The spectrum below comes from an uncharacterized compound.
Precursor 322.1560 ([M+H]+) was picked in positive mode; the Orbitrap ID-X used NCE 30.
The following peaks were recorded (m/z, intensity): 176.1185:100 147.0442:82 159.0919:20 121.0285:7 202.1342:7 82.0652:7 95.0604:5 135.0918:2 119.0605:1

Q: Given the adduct [M+H]+, what is the neutral mass? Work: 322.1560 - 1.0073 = 321.1487 Da.
Formula: C19H19N3O2, +3.1 ppm, RDBE 12 (one of 18 candidates at 5 ppm).
Which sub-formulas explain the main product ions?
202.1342 C12H16N3+, loss of C7H4O2
176.1185 C10H14N3+, loss of C9H6O2
159.0919 C10H11N2+, loss of C9H9NO2
147.0442 C9H7O2+, loss of C10H13N3
121.0285 C7H5O2+, loss of C12H15N3
95.0604 C5H7N2+, loss of C14H13NO2
82.0652 C5H8N+, loss of C14H12N2O2
Portions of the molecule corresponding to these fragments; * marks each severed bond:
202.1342 *C=CN1CC2CC1CN2c1ccccn1
176.1185 *N1CC2CC1CN2c1ccccn1
159.0919 *CC1CC(*)CN1c1ccccn1
147.0442 *C=CC(=O)c1ccccc1O
Spectrum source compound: C12CC(CN1c1ccccn1)N(C=CC(=O)c1ccccc1O)C2, C19H19N3O2.
Class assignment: Organoheterocyclic compounds > Diazinanes > Piperazines
